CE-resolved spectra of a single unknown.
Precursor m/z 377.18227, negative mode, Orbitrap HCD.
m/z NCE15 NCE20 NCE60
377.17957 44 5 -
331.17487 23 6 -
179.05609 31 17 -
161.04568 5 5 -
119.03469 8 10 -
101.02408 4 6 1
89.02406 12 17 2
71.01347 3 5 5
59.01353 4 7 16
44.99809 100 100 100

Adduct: [M+HCOO]-
Fragments: 331.17487 C16H27O7-, 179.05609 C6H11O6-, 119.03469 C4H7O4-, 89.02406 C3H5O3-, 59.01353 C2H3O2-, 44.99809 CHO2-
Formula: C16H28O7
Smiles: C1(O)C(O)C(CO)OC(OC2CC(C(C)C)=CCC2(C)O)C1O
